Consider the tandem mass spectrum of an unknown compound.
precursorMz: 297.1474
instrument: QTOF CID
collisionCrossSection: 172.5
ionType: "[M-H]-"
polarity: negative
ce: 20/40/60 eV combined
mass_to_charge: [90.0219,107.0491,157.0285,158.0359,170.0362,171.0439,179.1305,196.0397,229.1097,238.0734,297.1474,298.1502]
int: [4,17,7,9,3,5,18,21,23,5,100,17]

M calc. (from [M-H]-): 297.1474 + 1.0073 = 298.1547 Da
Mass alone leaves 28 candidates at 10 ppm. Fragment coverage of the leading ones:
C7H20ClFN10 +0.6 ppm, 61%
C15H18N6O +1.6 ppm, 87%
C10H18F4N6 +5.9 ppm, 59%
Preferred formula C15H18N6O -- +1.6 ppm, RDBE 10, strongest fragment support.
Key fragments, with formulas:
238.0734 C12H8N5O-, loss of C3H9N
229.1097 C12H13N4O-, loss of C3H4N2
179.1305 C9H15N4-, loss of C6H2N2O
158.0359 C8H4N3O-, loss of C7H13N3
90.0219 C5H2N2-, loss of C10H15N4O
Putative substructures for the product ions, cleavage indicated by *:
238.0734 *CN(CC(*)c1ncc[nH]1)C(=O)c1c[nH]c(C#N)c1
229.1097 *C1CN(C(=O)c2c[nH]c(C#N)c2)CCN1CC
179.1305 *N1CCN(CC)C(c2ncc[nH]2)C1
90.0219 *c1c[nH]c(C#N)c1
Here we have 4-[4-ethyl-3-(1H-imidazol-2-yl)piperazine-1-carbonyl]-1H-pyrrole-2-carbonitrile, C15H18N6O, whose SMILES is CCN1CCN(C(=O)c2c[nH]c(C#N)c2)CC1c1ncc[nH]1.
